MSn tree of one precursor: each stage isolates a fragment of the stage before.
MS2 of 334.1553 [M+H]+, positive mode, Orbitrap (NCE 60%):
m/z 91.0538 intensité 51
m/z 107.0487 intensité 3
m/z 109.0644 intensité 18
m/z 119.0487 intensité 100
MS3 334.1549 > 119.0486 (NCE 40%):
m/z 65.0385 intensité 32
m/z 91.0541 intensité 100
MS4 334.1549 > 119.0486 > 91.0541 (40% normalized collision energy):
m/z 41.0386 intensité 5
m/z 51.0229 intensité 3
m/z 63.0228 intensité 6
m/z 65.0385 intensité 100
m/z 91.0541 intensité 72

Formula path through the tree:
C20H20N3O2+ -(C12H13N3O)-> C8H7O+ -(CO)-> C7H7+
1. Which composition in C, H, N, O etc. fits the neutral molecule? C20H19N3O2
2. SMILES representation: Cc1ccccc1C(=O)Nc1ccccc1Cc1nc(C2CC2)no1
